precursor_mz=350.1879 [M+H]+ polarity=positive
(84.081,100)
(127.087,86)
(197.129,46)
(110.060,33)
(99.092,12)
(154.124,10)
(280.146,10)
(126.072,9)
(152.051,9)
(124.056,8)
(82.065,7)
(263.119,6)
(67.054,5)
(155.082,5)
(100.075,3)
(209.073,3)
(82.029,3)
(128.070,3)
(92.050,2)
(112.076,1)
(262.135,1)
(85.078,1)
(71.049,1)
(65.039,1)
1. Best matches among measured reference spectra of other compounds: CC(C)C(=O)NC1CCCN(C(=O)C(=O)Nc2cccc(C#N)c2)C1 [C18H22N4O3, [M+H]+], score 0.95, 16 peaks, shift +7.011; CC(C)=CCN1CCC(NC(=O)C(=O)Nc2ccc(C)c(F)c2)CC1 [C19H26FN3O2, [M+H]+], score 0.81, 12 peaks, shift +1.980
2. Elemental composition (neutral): C18H24FN3O3
3. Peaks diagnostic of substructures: 84.081 = tetrahydropyridinium (piperidine type)
4. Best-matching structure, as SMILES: N(C(=O)C(C)C)C1CCCN(C(=O)C(=O)Nc2cc(C)ccc2F)C1
5. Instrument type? Bruker timsTOF Pro 2
6. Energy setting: 40 eV
7. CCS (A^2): 186.1
